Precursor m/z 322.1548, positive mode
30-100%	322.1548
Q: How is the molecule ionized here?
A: [M+H]+
Q: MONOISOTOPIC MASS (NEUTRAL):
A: 321.1477
Q: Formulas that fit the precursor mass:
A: C19H19N3O2 (-0.6 ppm), C16H23ClF3N (+1.3 ppm), C12H16FN9O (+4.2 ppm); 17 CHNOPSFCl formulas within 5 ppm
Q: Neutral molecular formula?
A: C19H19N3O2
Q: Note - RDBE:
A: 12
Q: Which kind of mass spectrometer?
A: Orbitrap ID-X
Q: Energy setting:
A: NCE 20
